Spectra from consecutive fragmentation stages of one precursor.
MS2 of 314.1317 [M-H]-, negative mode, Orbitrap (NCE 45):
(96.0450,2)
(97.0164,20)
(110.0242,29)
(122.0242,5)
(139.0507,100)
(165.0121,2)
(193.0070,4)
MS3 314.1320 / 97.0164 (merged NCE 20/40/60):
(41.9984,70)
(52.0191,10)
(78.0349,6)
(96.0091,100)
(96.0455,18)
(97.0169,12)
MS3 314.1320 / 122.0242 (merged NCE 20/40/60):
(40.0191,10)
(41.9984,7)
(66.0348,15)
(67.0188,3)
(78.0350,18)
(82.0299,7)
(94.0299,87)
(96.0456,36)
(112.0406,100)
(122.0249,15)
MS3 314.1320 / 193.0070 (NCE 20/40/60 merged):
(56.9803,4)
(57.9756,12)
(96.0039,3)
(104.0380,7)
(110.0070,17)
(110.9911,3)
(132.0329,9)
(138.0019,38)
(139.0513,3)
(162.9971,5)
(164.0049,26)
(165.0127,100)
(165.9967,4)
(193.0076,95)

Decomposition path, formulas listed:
C14H18F2N3O3-, minus C10H15F2N2O gives C4H3NO2-
C14H18F2N3O3-, minus C8H14F2N2O gives C6H4NO2-
- Candidate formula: C14H19F2N3O3
- Proposed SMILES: O=C1NC(=O)C2CN(C(=O)NCC3CCCCC3(F)F)CC12
